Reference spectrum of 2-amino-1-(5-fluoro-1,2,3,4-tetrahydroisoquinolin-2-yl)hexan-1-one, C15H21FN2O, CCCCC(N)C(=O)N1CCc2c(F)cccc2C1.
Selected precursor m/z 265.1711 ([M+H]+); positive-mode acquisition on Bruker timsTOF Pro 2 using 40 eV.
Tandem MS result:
M/Z, abundance
69.070, 71
86.097, 668
115.055, 30
117.058, 58
123.061, 150
132.081, 97
135.062, 108
152.088, 1000
160.058, 23
Collision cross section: 164.0
